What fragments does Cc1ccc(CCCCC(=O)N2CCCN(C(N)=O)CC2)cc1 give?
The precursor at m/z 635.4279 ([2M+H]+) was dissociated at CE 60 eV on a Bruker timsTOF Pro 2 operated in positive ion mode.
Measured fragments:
tall	101.108; 127.087; 301.192
medium	201.092; 175.113; 131.086; 275.213; 144.114; 99.093
short	232.171; 173.098; 105.071; 99.056; 246.148
CCS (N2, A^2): 241.0
